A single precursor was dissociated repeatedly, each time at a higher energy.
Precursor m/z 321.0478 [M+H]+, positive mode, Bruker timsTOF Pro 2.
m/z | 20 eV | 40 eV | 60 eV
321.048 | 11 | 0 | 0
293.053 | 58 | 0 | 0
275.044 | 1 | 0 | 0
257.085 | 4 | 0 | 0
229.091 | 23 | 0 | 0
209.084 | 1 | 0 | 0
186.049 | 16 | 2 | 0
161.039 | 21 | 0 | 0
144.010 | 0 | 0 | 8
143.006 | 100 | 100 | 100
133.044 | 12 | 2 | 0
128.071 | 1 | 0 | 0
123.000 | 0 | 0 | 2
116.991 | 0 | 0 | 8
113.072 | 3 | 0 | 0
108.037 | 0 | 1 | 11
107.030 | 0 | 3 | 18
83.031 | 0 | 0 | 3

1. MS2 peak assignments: 293.053 C11H15ClFN2O2S+; 143.006 C7H5ClF+; 133.044 C4H9N2OS+; 108.037 C7H5F+; 107.030 C7H4F+
2. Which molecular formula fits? C12H14ClFN2O3S
3. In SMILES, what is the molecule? CC1C(=O)NCCN1S(=O)(=O)Cc1ccc(F)c(Cl)c1
